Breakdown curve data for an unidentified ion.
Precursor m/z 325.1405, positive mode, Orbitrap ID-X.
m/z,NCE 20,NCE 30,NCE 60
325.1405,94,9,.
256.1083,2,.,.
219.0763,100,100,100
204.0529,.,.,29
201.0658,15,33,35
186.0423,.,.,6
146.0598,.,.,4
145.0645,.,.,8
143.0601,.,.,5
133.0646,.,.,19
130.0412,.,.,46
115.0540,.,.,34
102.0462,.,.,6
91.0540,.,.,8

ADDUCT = [M+H]+
FRAGMENTS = 201.0658 C11H9N2O2+
FORMULA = C16H16N6O2
SMILES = COc1ccccc1-c1cc(C(=O)N2CC(n3nccn3)C2)[nH]n1
